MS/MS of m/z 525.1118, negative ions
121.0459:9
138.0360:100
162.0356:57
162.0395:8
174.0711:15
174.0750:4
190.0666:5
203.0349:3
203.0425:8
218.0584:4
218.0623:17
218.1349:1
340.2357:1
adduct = [2M-H]-
neutral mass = 263.0594
formula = C13H10FNO4
fragments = 218.0623 C12H9FNO2-, 174.0711 C11H9FN-, 138.0360 C7H5FNO-
smiles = O=C(NCc1ccc(C(=O)O)o1)c1ccc(F)cc1
instrument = Bruker timsTOF Pro 2
collision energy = 60 eV
ccs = 217.5
